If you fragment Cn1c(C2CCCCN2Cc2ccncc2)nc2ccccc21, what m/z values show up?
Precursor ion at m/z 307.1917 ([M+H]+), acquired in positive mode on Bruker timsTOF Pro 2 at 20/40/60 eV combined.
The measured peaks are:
175.1235 100 C11H15N2+
133.0765 34 C8H9N2+
92.0500 23 C6H6N+
147.0921 4 C9H11N2+
307.1923 3 C19H23N4+
